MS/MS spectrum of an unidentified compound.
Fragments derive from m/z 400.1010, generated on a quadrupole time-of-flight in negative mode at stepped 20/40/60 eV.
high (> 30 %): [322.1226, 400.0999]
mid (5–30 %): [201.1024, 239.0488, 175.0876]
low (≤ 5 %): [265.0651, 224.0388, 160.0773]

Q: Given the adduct [M-H]-, what is the neutral mass? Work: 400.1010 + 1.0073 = 401.1083 Da.
Formula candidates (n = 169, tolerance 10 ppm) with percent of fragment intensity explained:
C16H23N3O5S2 +0.9 ppm, 100%
C9H20F4N5O6P -1.1 ppm, 100%
C18H20N5O2PS +1.9 ppm, 100%
Coverage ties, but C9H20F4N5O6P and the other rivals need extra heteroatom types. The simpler C16H23N3O5S2 is right (+0.9 ppm; RDBE 7).
Key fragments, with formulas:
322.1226 C15H20N3O3S-, loss of CH2O2S
265.0651 C12H13N2O3S-, loss of C4H9NO2S
239.0488 C10H11N2O3S-, loss of C6H11NO2S
224.0388 C10H10NO3S-, loss of C6H12N2O2S
160.0773 C10H10NO-, loss of C6H12N2O4S2
Possible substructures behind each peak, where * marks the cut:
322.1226 *N1CCC(NS(=O)(=O)c2ccc(N3CCCC3=O)cc2)CC1
239.0488 *NS(=O)(=O)c1ccc(N2CCCC2=O)cc1
224.0388 *S(=O)(=O)c1ccc(N2CCCC2=O)cc1
160.0773 *c1ccc(N2CCCC2=O)cc1
Output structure CS(=O)(=O)N1CCC(NS(=O)(=O)c2ccc(N3CCCC3=O)cc2)CC1, formula C16H23N3O5S2.
